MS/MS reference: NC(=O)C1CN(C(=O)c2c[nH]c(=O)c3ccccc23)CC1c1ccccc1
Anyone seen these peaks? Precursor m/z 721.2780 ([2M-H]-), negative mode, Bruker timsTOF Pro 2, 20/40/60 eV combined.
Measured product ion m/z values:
{360.1360, 1000} / {317.1303, 187} / {199.0516, 84} / {187.0516, 47}
Collision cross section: 268.3
